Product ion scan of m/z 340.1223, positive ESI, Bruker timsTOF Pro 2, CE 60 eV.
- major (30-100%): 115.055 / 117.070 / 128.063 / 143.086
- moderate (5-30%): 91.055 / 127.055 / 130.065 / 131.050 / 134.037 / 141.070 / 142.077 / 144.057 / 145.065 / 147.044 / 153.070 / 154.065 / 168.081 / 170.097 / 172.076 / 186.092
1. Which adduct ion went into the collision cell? [M+H]+
2. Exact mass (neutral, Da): 339.1140
3. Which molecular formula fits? C16H21NO5S
4. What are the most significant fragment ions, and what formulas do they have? 145.065 C10H9O+; 143.086 C11H11+; 128.063 C10H8+; 117.070 C9H9+; 115.055 C9H7+
5. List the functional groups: carboxylic acid; amide; sulfone; benzene ring; piperidine
6. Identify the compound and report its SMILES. OC(=O)c1ccccc1C1CCN(C(=O)C(C)S(C)(=O)=O)CC1
